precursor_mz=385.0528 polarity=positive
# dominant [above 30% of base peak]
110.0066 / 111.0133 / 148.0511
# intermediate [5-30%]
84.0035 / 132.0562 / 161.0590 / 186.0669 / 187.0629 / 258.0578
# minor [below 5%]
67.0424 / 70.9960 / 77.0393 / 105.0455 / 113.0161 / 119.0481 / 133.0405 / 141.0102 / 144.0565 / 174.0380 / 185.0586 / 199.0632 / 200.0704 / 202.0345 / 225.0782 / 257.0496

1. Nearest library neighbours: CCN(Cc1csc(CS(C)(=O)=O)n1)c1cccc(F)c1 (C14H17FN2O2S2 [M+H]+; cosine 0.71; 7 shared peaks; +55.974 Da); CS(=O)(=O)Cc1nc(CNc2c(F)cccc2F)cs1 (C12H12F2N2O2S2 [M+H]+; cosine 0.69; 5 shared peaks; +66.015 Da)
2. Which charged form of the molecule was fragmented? [M+H]+
3. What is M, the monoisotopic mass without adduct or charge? 384.0448
4. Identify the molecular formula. C18H13ClN4O2S
5. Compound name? 3-({2-[(4-chlorophenoxy)methyl]-1,3-thiazol-4-yl}methyl)-3H,4H-pyrido[3,4-d]pyrimidin-4-one
6. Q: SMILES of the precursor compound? O=c1c2ccncc2ncn1Cc1csc(COc2ccc(Cl)cc2)n1
7. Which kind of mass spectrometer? Bruker timsTOF Pro 2
8. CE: 60 eV
9. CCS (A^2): 176.3
